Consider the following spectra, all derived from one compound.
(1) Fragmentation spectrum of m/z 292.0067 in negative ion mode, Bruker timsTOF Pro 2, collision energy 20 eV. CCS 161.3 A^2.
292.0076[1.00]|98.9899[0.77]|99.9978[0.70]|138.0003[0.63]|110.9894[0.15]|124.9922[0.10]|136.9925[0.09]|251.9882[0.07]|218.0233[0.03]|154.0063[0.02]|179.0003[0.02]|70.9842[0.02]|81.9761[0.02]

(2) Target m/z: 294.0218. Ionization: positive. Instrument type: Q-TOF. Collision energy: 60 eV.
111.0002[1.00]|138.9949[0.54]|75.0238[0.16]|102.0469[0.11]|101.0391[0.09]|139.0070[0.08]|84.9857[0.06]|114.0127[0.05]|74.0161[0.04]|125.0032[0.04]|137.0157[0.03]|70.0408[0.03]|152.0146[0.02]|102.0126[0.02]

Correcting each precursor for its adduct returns 293.0140 from 292.0067 as [M-H]-, 293.0145 from 294.0218 as [M+H]+.
Q: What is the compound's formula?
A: C11H8ClN5OS
Q: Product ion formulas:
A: from the [M-H]- precursor, 99.9978 C2H2N3S-
Q: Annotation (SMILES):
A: c1cc(-c2nnc(CSc3nnc[nH]3)o2)ccc1Cl
Q: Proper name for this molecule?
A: 2-(4-chlorophenyl)-5-[(4H-1,2,4-triazol-3-ylsulfanyl)methyl]-1,3,4-oxadiazole
